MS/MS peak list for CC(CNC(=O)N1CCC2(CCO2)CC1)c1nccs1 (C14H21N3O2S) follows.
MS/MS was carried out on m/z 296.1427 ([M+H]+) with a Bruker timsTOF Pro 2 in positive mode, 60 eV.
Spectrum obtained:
77.0397  6
79.0550  6
86.0065  9
98.0065  64
112.0221  29
113.0298  24
126.0377  100
169.0438  6
